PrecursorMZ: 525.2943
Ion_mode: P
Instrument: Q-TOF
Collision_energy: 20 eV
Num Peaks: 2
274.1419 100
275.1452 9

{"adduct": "[2M+Na]+", "formula": "C14H21NO3"}
